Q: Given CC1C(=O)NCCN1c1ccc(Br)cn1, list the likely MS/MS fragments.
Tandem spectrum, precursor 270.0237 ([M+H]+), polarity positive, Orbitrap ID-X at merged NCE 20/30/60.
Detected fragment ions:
strong (>30%): 198.9867 [C7H8BrN2+] 242.0291 [C9H13BrN3+]
medium (5-30%): 119.0603 [C7H7N2+] 120.0682 [C7H8N2+] 173.9550 270.0242 [C10H13BrN3O+]
weak (<5%): 155.9443 [C5H3BrN+] 171.9757 172.9711 [C5H6BrN2+] 196.9710 [C7H6BrN2+]
